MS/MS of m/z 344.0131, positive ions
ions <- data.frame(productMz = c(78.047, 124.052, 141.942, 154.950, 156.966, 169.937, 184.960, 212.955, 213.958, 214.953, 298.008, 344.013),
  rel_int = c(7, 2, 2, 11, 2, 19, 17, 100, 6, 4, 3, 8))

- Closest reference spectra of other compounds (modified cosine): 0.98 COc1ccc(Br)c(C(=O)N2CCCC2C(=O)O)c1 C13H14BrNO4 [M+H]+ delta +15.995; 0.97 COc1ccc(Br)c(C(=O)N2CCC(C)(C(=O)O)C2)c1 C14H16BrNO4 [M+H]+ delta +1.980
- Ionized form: [M+H]+
- Identify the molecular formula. C13H14BrNO5
- Assign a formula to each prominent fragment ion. 212.955 C8H6BrO2+, 184.960 C7H6BrO+, 169.937 C6H3BrO+
- Degree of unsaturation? 7
- Candidate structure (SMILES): COc1ccc(Br)c(C(=O)N2CCOC(C(=O)O)C2)c1
- Instrument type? Bruker timsTOF Pro 2
- Which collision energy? 20/40/60 eV combined
- Collision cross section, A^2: 162.0
